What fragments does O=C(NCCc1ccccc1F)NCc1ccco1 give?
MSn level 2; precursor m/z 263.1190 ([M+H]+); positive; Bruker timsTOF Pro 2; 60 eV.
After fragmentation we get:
+++, above 30% of base peak: 81.033 [C5H5O+] | ++, 5-30%: 77.039 [C6H5+], 103.055
Collision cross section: 153.7
